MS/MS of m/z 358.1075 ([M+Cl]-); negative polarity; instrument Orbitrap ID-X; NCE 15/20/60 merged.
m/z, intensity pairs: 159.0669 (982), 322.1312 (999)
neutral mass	323.1382
candidate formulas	C17H17N5O2 (-0.4 ppm), C12H20F3N5S (-3.3 ppm), C16H21NO6 (+3.7 ppm); 17 CHNOPSFCl formulas within 5 ppm
formula	C17H17N5O2
precursor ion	C17H17ClN5O2-
fragments	322.1312 C17H16N5O2-, 159.0669 C8H7N4-
smiles	COc1ccc(NC(=O)c2ccc3nnc(C4CC4)n3n2)c(C)c1
